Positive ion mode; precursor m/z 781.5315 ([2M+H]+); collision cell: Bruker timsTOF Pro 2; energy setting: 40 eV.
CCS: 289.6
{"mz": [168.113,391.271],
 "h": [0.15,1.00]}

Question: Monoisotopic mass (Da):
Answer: 390.2631
Question: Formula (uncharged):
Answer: C21H34N4O3
Question: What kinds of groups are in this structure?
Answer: amide, lactam, methoxy, imidazole
Question: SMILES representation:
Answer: COCCN1C(=O)CC(C(=O)N(C)C2CCC(C)(C)CC2)C1c1nccn1C
